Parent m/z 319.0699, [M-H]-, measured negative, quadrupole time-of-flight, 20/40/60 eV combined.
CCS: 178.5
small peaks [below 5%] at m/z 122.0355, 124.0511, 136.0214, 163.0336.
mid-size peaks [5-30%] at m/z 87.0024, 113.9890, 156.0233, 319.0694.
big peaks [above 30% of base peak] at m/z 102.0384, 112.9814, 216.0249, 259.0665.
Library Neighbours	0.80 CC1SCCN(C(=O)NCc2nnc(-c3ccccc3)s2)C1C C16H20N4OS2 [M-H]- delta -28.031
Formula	C14H16N4OS2
Fragments	259.0665 C12H11N4OS-, 216.0249 C10H6N3OS-, 113.9890 C3H2N2OS-, 102.0384 C4H8NS-, 87.0024 C2H3N2S-
Smiles	O=C(NCc1nnc(-c2ccccc2)s1)N1CCSCC1
Name	N-[(5-phenyl-1,3,4-thiadiazol-2-yl)methyl]thiomorpholine-4-carboxamide
